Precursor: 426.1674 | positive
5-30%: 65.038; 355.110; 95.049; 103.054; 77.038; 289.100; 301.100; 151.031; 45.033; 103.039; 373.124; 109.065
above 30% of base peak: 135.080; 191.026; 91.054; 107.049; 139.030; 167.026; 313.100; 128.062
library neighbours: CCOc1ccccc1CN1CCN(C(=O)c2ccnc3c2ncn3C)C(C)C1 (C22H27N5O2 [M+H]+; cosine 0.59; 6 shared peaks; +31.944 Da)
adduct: [M+NH4]+
formula: C21H25ClO6
diagnostic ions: 107.049 = hydroxybenzyl, 91.054 = benzyl/tropylium, 77.038 = phenyl
groups: alcohol, benzene ring, aryl chloride
smiles: CCOc1ccc(Cc2cc(C3OC(CO)C(O)C(O)C3O)ccc2Cl)cc1
name: Dapagliflozin
instrument: Orbitrap ID-X, MSn scans merged into one pseudo-MS2
collision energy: stepped or merged NCE 15/20/40/60
